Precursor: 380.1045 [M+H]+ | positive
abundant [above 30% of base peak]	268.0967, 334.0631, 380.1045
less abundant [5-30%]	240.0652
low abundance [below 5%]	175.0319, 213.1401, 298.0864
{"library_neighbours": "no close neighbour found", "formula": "C22H18ClNO3", "precursor_ion": "C22H19ClNO3+", "smiles": "CCOC(=O)C1=C(C)NC2=C(C(=O)c3ccccc32)C1c1cccc(Cl)c1", "instrument": "Orbitrap ID-X", "collision_energy": "20% (normalized)"}
